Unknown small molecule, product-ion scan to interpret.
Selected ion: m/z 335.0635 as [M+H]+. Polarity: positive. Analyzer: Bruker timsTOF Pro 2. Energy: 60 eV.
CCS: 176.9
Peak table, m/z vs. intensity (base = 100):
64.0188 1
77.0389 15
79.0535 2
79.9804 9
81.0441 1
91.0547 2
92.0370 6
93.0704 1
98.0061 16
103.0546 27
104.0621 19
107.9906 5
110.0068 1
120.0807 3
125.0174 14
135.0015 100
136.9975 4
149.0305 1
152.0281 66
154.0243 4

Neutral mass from [M+H]+: 335.0635 - 1.0073 = 334.0562 Da.
Q: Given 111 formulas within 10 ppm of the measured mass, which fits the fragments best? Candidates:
C14H14N4O2S2 +1.2 ppm, 100%
C7H11F4N6O3P -1.2 ppm, 100%
C10H10F3N6O2P +2.2 ppm, 100%
Fragment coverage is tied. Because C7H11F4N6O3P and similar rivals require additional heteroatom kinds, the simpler C14H14N4O2S2 is chosen (+1.2 ppm; RDBE 10).
Fragment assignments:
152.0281 C6H6N3S+, loss of C8H9NO2S
135.0015 C6H3N2S+, loss of C8H12N2O2S
107.9906 C5H2NS+, loss of C9H13N3O2S
104.0621 C8H8+, loss of C6H7N4O2S2
103.0546 C8H7+, loss of C6H8N4O2S2
79.9804 H2NO2S+, loss of C14H13N3S
77.0389 C6H5+, loss of C8H10N4O2S2; phenyl
The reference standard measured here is 3-[1-({thieno[3,2-d]pyrimidin-4-yl}amino)ethyl]benzene-1-sulfonamide, C14H14N4O2S2, CC(Nc1ncnc2ccsc12)c1cccc(S(N)(=O)=O)c1.
